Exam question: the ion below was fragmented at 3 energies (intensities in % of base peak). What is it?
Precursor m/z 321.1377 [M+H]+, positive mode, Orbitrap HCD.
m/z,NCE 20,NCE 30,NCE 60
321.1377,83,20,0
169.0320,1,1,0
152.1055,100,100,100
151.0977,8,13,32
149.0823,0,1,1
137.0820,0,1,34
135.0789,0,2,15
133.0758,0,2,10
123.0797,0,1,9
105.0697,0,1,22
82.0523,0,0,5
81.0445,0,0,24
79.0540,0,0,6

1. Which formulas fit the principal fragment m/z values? 152.1055 C7H12N4+, 151.0977 C7H11N4+, 137.0820 C6H9N4+, 135.0789 C7H9N3+, 105.0697 C8H9+, 81.0445 C4H5N2+
2. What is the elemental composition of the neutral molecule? C15H20N4O2S
3. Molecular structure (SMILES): Cc1ccc(S(=O)(=O)NCc2ccnc(N(C)C)n2)cc1C
